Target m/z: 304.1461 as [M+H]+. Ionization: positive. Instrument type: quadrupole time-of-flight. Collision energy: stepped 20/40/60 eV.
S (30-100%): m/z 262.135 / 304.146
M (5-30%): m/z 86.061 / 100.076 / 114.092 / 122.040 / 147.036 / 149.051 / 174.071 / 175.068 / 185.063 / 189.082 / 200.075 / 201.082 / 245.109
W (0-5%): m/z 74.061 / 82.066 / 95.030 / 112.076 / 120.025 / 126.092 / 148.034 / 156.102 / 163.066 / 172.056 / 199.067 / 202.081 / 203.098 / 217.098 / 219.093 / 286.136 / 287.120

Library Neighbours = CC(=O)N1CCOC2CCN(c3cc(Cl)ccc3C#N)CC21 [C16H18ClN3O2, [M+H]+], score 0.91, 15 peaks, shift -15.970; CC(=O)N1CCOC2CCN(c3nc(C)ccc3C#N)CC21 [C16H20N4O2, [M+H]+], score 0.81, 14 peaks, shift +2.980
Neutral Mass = 303.1383
Formula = C16H18FN3O2
Precursor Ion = C16H19FN3O2+
Fragments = 262.135 C14H17FN3O+; 201.082 C12H10FN2+; 149.051 C8H6FN2+; 147.036 C8H4FN2+; 114.092 C6H12NO+
Rdbe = 9
Smiles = CC(=O)N1CCOC2CCN(c3ccc(F)cc3C#N)CC21
Name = 2-{4-acetyl-octahydro-2H-pyrido[4,3-b][1,4]oxazin-6-yl}-5-fluorobenzonitrile
